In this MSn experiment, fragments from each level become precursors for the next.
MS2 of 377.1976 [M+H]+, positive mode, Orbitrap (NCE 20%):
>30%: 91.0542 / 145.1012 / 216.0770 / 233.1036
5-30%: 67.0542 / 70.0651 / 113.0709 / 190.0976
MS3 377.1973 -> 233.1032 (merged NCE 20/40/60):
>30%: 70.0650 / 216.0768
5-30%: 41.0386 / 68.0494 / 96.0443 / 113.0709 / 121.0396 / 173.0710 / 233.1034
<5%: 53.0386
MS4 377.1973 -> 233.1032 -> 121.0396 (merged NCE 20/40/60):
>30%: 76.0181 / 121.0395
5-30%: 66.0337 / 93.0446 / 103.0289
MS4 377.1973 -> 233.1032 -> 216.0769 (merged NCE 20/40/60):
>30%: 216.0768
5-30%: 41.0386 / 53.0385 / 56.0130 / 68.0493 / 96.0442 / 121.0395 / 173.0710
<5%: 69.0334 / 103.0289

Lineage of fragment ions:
C22H25N4O2+ -(C11H12)-> C11H13N4O2+ -(C5H8N2O)-> C6H5N2O+
C22H25N4O2+ -(C11H12)-> C11H13N4O2+ -(H3N)-> C11H10N3O2+
Predicted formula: C22H24N4O2
Give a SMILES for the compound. N#Cc1ccc(OC2CCN(C(=O)NC(c3ccccc3)C3CCC3)C2)nc1
